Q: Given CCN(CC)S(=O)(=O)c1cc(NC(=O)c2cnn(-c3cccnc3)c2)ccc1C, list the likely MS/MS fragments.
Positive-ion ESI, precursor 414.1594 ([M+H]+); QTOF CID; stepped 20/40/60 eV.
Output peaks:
• 72.0812 — 20 = C4H10N+
• 79.0548 — 3
• 106.0656 — 3 = C7H8N+
• 145.0405 — 3
• 145.0642 — 10
• 172.0510 — 44 = C9H6N3O+
• 220.0875 — 3
• 250.0986 — 3
• 257.0824 — 11 = C16H9N4+
• 275.0932 — 35 = C16H11N4O+
• 277.1085 — 27 = C16H13N4O+
• 414.1607 — 100 = C20H24N5O3S+
Ion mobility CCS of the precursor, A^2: 194.7
